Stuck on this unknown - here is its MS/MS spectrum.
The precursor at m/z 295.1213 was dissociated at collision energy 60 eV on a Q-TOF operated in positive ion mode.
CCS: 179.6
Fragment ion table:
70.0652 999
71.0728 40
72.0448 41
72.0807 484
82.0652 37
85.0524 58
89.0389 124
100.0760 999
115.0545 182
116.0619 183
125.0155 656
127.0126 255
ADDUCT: [M+H]+
FRAGMENTS: 125.0155 C7H6Cl+, 116.0619 C9H8+, 100.0760 C5H10NO+, 72.0807 C4H10N+, 70.0652 C4H8N+
FORMULA: C15H19ClN2O2
SMILES: CN1CCOC(C(=O)N2CC(c3ccc(Cl)cc3)C2)C1
